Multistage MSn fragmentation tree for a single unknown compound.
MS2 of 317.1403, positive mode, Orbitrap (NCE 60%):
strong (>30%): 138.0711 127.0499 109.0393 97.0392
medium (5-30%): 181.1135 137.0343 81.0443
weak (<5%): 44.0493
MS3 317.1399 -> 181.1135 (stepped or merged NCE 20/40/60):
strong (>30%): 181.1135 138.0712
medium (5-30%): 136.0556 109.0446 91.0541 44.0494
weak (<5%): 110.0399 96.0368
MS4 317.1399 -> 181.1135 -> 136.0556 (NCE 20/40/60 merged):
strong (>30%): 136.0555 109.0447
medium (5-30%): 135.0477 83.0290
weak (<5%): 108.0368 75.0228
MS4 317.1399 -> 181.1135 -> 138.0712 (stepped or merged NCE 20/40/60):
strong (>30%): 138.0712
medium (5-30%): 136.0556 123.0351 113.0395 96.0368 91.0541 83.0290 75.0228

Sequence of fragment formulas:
C16H18FN4O2+ -(C6H4N2O2)-> C10H14FN2+ -(C2H7N)-> C8H7FN+
C16H18FN4O2+ -(C6H4N2O2)-> C10H14FN2+ -(C2H5N)-> C8H9FN+
{"adduct": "[M+H]+", "formula": "C16H17FN4O2", "smiles": "O=C(Cn1ncccc1=O)N1CCN(c2ccc(F)cc2)CC1"}
